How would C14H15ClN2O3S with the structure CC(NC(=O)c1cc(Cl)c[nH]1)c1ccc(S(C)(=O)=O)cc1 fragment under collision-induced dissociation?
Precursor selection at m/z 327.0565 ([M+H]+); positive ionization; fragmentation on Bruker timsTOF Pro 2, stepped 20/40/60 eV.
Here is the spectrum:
s [above 30% of base peak] | 121.0655 / 183.0469
m [5-30%] | 183.0660
CCS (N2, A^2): 178.0
